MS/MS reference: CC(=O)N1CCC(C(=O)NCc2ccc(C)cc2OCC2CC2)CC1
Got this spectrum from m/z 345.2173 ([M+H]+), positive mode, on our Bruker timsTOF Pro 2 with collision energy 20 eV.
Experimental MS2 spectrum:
strong (>30%): 171.113 [C8H15N2O2+] 291.170 [C16H23N2O3+] 345.217 [C20H29N2O3+]
medium (5-30%): 121.065 [C8H9O+] 154.087 [C8H12NO2+] 175.112 [C12H15O+] 183.113 [C9H15N2O2+] 225.160
weak (<5%): 112.076 [C6H10NO+] 133.065 [C9H9O+]
Collision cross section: 183.2
